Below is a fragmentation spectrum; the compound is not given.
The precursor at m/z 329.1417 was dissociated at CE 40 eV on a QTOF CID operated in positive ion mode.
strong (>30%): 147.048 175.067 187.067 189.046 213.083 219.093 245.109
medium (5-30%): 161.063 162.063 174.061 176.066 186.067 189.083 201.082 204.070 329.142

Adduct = [M+H]+
Formula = C17H17FN4O2
Smiles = COC1CC(c2nnc(C)o2)N(c2ccnc3cc(F)ccc23)C1
